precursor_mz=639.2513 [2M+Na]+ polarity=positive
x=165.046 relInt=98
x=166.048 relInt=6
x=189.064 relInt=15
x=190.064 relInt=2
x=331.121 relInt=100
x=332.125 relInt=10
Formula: C14H20N4O2S
Fragments: 165.046 C6H10N2NaS+
Smiles: Cc1nc(CNC(=O)Nc2cc(C(C)(C)C)on2)sc1C
Name: 1-(5-tert-butyl-1,2-oxazol-3-yl)-3-[(4,5-dimethyl-1,3-thiazol-2-yl)methyl]urea
Instrument: Bruker timsTOF Pro 2
Collision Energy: 40 eV
Ccs: 269.8
